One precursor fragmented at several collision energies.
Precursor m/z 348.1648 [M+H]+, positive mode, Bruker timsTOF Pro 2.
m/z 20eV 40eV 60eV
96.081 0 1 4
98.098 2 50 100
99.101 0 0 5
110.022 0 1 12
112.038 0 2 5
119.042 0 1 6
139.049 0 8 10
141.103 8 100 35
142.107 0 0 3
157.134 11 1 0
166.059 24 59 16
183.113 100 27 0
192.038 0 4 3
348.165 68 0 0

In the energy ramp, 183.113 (C9H15N2O2+) starts as the base peak and 98.098 (C6H12N+) ends as it.
formula: C14H20F3N5O2
smiles: CC(=O)N1CCC(CNC(=O)Nc2cnn(CC(F)(F)F)c2)CC1
